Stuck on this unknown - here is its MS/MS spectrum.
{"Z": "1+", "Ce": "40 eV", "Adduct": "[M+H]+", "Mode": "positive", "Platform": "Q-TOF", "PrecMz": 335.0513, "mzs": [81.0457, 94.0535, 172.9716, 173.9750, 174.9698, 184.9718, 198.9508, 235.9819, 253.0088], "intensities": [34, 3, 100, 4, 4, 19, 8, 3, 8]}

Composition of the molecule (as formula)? C14H15BrN4O. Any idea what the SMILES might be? O=C(CC1CC1)N(Cc1ncc[nH]1)c1cncc(Br)c1.
